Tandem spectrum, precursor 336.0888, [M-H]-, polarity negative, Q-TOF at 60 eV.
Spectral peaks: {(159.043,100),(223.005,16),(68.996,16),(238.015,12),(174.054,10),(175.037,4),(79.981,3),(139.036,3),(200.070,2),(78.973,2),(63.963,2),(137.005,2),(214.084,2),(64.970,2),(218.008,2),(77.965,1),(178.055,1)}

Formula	C14H18F3NO3S
Smiles	O=S(=O)(NC1CCCOCC1)c1ccc(CC(F)(F)F)cc1
Name	N-(oxepan-4-yl)-4-(2,2,2-trifluoroethyl)benzene-1-sulfonamide
